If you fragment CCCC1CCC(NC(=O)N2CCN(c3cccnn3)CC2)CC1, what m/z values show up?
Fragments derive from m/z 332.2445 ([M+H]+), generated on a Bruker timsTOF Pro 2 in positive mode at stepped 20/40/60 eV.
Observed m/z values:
165.115 100
122.072 45
148.088 19
332.245 16
96.056 5
191.094 4
CCS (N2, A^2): 185.2
